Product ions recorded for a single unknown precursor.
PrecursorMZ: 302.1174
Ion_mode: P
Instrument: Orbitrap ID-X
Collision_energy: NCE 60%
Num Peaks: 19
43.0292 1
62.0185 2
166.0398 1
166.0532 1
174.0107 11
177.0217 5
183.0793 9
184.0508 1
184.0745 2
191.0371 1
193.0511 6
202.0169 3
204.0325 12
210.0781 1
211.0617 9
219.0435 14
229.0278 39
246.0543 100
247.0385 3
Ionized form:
[M+H]+
Neutral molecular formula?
C15H16ClN5
Elucidated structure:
CC(C)(C)n1nc(-c2ccc(Cl)cc2)c2c(N)ncnc21
